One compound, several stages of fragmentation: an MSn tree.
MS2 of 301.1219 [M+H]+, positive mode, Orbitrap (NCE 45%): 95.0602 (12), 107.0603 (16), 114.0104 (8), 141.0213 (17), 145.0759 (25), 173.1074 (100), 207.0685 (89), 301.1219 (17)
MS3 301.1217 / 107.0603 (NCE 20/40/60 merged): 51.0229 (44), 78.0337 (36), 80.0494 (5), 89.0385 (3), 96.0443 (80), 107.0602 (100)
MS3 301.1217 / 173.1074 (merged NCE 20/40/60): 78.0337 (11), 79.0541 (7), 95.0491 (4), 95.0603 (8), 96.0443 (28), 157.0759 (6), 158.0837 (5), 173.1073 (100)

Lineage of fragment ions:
C16H18ClN4+, minus C10H11ClN2 gives C6H7N2+
C16H18ClN4+, minus C5H5ClN2 gives C11H13N2+
FORMULA: C16H17ClN4
SMILES: Clc1cnccc1N1CCC2CN(c3ccccn3)CC21
NAME: 3-chloro-4-[5-(pyridin-2-yl)-octahydropyrrolo[3,4-b]pyrrol-1-yl]pyridine
